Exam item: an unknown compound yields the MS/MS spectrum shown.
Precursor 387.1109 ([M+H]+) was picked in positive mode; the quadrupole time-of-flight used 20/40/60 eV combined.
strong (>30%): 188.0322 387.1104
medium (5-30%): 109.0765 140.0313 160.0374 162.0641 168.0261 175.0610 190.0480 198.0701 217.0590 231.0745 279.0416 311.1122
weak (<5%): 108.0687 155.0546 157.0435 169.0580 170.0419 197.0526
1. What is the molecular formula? C16H17F3N4O2S
2. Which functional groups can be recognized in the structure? amide, pyridine, pyrazole, trifluoromethyl
3. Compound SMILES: Cc1nc(C(F)(F)F)ccc1C(=O)N1CCS(=O)CC1c1cnn(C)c1
